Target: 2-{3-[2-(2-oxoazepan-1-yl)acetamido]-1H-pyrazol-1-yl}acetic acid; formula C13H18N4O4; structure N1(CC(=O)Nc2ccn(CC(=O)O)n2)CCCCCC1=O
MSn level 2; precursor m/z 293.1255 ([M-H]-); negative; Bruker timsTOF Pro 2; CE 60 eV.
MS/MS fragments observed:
# tall [>30%]
108.021 [C4H2N3O-]; 81.034 [C5H5O-]
# medium [5-30%]
169.100 [C8H13N2O2-]; 151.088 [C8H11N2O-]; 112.076 [C6H10NO-]; 96.057 [C4H6N3-]; 95.050 [C6H7O-]; 73.041 [C2H5N2O-]
CCS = 165.8
